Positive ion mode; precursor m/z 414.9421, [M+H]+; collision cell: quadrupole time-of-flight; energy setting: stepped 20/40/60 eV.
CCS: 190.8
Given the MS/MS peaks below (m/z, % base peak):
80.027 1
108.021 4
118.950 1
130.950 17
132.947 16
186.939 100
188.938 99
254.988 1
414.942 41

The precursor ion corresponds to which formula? C14H12BrN2O4S2+. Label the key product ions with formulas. 186.939 C6H4BrO2+; 130.950 C4H4Br+; 108.021 C6H4O2+. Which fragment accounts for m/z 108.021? C6H4O2+. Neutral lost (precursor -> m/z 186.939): C8H8N2O2S2. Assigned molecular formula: C14H11BrN2O4S2. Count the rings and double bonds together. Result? 10. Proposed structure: Cc1cc(Br)oc1C(=O)Nc1nc2ccc(S(C)(=O)=O)cc2s1. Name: 5-bromo-N-(6-methanesulfonyl-1,3-benzothiazol-2-yl)-3-methylfuran-2-carboxamide.
